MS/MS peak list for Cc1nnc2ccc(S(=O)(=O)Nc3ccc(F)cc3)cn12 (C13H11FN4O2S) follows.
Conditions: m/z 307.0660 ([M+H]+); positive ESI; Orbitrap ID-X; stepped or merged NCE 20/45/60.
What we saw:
above 30% of base peak: 133.063 [C7H7N3+], 307.066 [C13H12FN4O2S+]. 5-30%: 54.034, 55.041, 111.048, 165.053. below 5%: 106.052, 109.063, 132.055 [C7H6N3+], 202.078, 243.104.
